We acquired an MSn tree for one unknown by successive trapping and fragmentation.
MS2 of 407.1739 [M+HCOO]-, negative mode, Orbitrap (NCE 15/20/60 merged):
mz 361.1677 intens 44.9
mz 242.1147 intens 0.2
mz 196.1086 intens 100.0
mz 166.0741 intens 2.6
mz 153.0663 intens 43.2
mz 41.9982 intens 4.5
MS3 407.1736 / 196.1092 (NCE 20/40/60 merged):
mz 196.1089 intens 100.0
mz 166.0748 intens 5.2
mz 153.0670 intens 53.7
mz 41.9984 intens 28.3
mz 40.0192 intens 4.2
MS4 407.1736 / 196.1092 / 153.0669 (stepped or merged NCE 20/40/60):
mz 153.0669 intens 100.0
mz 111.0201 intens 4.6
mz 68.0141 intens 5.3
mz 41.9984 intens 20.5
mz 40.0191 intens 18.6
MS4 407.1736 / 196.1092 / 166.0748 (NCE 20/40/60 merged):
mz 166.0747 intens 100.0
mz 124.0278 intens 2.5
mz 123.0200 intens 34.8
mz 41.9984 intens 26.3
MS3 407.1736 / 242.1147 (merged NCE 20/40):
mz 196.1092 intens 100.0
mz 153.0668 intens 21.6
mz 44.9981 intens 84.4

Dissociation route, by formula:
C19H24FN4O5-, minus C10H10FNO3 gives C9H14N3O2-, minus C2H5N gives C7H9N2O2-
C19H24FN4O5-, minus C10H10FNO3 gives C9H14N3O2-, minus CH4N gives C8H10N2O2-
Give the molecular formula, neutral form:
C18H23FN4O3
Structure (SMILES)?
CCc1ccc(NC(=O)N2CCC3(C2)NC(=O)N(C(C)C)C3=O)cc1F
